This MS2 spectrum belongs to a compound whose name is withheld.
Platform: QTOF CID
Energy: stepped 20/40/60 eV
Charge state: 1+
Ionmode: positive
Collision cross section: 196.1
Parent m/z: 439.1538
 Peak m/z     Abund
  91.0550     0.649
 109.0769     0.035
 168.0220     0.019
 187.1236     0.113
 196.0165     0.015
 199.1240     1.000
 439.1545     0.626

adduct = [M+H]+
fragments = 187.1236 C12H15N2+, 109.0769 C6H9N2+, 91.0550 C7H7+
diagnostic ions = 91.0550 = benzyl/tropylium
formula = C23H23ClN4O3
rdbe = 14
groups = amide; lactam; benzene ring; pyrazole; aryl chloride
smiles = Cc1nn(Cc2ccccc2)c(C)c1CNC(=O)CN1C(=O)COc2ccc(Cl)cc21
